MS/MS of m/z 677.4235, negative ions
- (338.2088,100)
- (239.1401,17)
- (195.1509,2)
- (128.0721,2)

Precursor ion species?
[2M-H]-
Which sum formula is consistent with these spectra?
C17H29N3O4
Putative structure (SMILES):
CC(C)CNC(=O)N1CCCC(C(=O)N2CCC(C(=O)O)CC2)C1
Instrument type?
Bruker timsTOF Pro 2
Collision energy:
stepped 20/40/60 eV
CCS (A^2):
256.7
